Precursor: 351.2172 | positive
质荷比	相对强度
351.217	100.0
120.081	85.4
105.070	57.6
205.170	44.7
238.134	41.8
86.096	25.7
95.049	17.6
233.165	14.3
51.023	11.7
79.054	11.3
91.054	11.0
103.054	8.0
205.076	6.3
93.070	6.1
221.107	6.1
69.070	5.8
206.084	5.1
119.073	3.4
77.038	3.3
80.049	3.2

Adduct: [M+H]+
Candidate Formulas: C16H26F4N4 (+1.6 ppm), C21H26N4O (-2.1 ppm), C14H31N4O4P (+4.7 ppm); 14 CHNOPSFCl formulas within 5 ppm
Formula: C21H26N4O
Fragments: 238.134 C15H16N3+; 205.170 C13H21N2+; 120.081 C8H10N+; 105.070 C8H9+; 86.096 C5H12N+
Smiles: O=C(NCc1cccc(Cn2cnc3ccccc32)c1)C(N)C(C)(C)C
Instrument: Orbitrap ID-X, MSn scans merged into one pseudo-MS2
Collision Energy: stepped or merged NCE 20/30/40/60
